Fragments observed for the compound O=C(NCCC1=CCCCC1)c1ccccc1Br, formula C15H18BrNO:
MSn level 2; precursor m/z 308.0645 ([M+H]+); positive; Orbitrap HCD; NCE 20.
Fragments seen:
67.0541,8%(C5H7+) 109.1011,19%(C8H13+) 182.9440,86%(C7H4BrO+) 199.9705,65%(C7H7BrNO+) 211.9707,40%(C8H7BrNO+) 308.0646,100%(C15H19BrNO+)
